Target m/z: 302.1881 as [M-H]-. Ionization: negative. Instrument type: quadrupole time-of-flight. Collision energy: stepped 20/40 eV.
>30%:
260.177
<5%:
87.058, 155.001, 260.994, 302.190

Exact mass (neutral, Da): 303.1947
Formula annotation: C17H25N3O2
Calculated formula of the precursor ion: C17H24N3O2-
Which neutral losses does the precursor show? C2H2O (ketene) to 260.177
What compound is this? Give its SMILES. CC(=O)N(C)CC(=O)NC(C)c1cccc(N2CCCC2)c1
